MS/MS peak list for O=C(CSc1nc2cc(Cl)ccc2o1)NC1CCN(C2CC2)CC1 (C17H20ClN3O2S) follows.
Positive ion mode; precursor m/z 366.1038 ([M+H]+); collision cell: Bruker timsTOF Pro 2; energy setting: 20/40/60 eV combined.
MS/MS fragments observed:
high [> 30 %] | 124.1123 [C8H14N+], 366.1046 [C17H21ClN3O2S+]
mid [5–30 %] | 96.0810 [C6H10N+], 122.0966 [C8H12N+], 167.1186 [C9H15N2O+], 197.9778 [C8H5ClNOS+], 213.1060 [C10H17N2OS+], 225.9731 [C9H5ClNO2S+]
low [≤ 5 %] | 70.0652 [C4H8N+], 82.0655 [C5H8N+], 84.0809 [C5H10N+], 154.0058 [C7H5ClNO+]
CCS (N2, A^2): 187.0
